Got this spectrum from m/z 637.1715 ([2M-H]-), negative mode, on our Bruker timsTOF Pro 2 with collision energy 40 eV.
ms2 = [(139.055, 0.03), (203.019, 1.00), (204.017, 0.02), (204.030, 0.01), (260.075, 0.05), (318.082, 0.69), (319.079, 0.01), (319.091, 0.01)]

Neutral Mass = 319.0890
Formula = C13H18FNO5S
Precursor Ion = C26H35F2N2O10S2-
Smiles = CCCN(CC(=O)O)S(=O)(=O)c1ccc(OC)c(F)c1C
